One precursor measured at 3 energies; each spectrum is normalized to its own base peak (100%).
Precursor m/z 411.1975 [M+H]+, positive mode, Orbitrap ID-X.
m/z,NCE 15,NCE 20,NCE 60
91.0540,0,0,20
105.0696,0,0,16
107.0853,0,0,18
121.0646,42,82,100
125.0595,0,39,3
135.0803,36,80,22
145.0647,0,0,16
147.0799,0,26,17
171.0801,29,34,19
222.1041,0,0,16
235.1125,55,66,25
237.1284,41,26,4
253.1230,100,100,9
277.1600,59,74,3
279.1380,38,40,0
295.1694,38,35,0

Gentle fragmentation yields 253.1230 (C14H18FO3+) as the main ion, while stronger fragmentation makes 121.0646 (C8H9O+) the main ion.
Product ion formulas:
277.1600 C17H22FO2+, 253.1230 C14H18FO3+, 237.1284 C14H18FO2+, 235.1125 C14H16FO2+, 147.0799 C10H11O+, 145.0647 C10H9O+, 135.0803 C9H11O+, 125.0595 C7H9O2+
Identify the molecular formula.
C22H28F2O5
Identify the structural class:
Steroids and steroid derivatives / Hydroxysteroids
Proposed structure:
CC1CC2C3CC(F)C4=CC(=O)C=CC4(C)C3(F)C(O)CC2(C)C1(O)C(=O)CO
